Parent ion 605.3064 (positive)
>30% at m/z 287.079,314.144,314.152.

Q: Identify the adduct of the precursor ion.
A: [2M+Na]+
Q: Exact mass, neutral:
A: 291.1583
Q: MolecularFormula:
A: C15H21N3O3
Q: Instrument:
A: Bruker timsTOF Pro 2
Q: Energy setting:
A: 60 eV
Q: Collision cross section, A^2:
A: 233.2
